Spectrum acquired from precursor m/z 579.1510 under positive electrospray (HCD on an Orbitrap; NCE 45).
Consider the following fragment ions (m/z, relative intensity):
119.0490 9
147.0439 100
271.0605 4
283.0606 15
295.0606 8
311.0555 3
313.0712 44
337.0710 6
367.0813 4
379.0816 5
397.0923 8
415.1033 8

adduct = [M+H]+
neutral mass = 578.1424
precursor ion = C30H27O12+
fragments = 313.0712 C17H13O6+, 295.0606 C17H11O5+, 283.0606 C16H11O5+, 147.0439 C9H7O2+, 119.0490 C8H7O+
formula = C30H26O12
np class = Shikimates and Phenylpropanoids > Flavonoids
groups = ester, phenol, alcohol, benzene ring
name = Vitexin 2''-O-p-coumarate
smiles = O=C(C=Cc1ccc(O)cc1)OC1C(c2c(O)cc(O)c3c(=O)cc(-c4ccc(O)cc4)oc23)OC(CO)C(O)C1O
main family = Fabaceae
